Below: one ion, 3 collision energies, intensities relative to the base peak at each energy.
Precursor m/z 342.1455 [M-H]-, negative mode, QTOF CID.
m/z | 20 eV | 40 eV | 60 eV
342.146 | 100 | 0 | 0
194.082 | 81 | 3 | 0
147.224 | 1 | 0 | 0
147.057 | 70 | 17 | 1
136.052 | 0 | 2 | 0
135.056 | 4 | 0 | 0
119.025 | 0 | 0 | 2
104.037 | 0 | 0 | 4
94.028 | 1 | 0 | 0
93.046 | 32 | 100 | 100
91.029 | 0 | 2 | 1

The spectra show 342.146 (C18H20N3O4-) as the strongest signal at low energy, with 93.046 (C5H5N2-) taking its place at high energy.
- Determine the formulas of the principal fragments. 194.082 C10H12NO3-, 147.057 C8H7N2O-, 93.046 C5H5N2-
- What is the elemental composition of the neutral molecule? C18H21N3O4
- In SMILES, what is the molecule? COc1cc(C(=O)NCCC(=O)Nc2ccccn2)cc(OC)c1C
